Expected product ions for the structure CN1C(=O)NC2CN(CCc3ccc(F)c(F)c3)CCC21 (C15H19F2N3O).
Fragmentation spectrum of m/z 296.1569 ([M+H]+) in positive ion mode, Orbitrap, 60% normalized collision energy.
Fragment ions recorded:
Mz 222.109 Int 46 C13H14F2N+
Mz 141.051 Int 999 C8H7F2+
Mz 129.044 Int 137
Mz 121.044 Int 221 C8H6F+
Mz 119.049 Int 75
Mz 115.035 Int 35 C6H5F2+
Mz 96.044 Int 22 C5H6NO+
Mz 95.073 Int 32 C6H9N+
Mz 91.054 Int 168 C7H7+
Mz 82.065 Int 66 C5H8N+
Mz 70.065 Int 70 C4H8N+
Mz 41.038 Int 23 C3H5+
